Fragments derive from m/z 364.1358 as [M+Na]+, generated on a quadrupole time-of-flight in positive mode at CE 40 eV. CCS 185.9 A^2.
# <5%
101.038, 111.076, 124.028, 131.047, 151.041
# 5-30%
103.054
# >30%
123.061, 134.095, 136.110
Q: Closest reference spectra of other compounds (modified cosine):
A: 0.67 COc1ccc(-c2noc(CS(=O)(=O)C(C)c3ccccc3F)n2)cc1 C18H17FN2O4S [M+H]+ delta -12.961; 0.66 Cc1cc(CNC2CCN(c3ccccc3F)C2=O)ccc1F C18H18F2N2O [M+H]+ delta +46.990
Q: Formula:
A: C17H24FNO3S
Q: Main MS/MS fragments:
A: 136.110 C7H15NNa+, 134.095 C7H13NNa+, 123.061 C8H8F+, 103.054 C8H7+
Q: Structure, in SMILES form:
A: CC1CCCC(C)N1C(=O)CS(=O)(=O)C(C)c1cccc(F)c1
